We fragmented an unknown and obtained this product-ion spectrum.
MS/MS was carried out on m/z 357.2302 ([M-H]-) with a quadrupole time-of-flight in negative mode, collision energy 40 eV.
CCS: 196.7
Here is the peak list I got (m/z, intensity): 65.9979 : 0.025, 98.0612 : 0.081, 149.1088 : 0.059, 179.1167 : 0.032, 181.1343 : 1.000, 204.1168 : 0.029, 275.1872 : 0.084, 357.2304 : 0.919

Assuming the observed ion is [M-H]-, M is 357.2302 + 1.0073 = 358.2375 Da.
25 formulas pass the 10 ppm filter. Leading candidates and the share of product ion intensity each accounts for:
C13H30N10S -0.2 ppm, 98%
C20H30N4O2 +1.7 ppm, 98%
C18H35N2O3P -2.9 ppm, 98%
C19H35ClN2O2 -3.4 ppm, 98%
C13H27FN10O +6.0 ppm, 100%
Fragment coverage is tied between C20H30N4O2 and C13H27FN10O; the assignment is C20H30N4O2 (+1.7 ppm, RDBE 8).
Which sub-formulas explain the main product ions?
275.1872 C15H23N4O-, loss of C5H6O
181.1343 C10H17N2O-, loss of C10H12N2O
149.1088 C9H13N2-, loss of C11H16N2O2
98.0612 C5H8NO-, loss of C15H21N3O
Fragment-to-structure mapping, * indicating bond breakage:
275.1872 *NC1CCN(C(=O)c2c[nH]nc2C2CCCCC2)CC1
181.1343 *N1CCC(NC(=O)C2CC2C)CC1
149.1088 *c1c[nH]nc1C1CCCCC1
98.0612 *NC(=O)C1CC1C
Confirmed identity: N-[1-(3-cyclohexyl-1H-pyrazole-4-carbonyl)piperidin-4-yl]-2-methylcyclopropane-1-carboxamide, C20H30N4O2, CC1CC1C(=O)NC1CCN(C(=O)c2c[nH]nc2C2CCCCC2)CC1
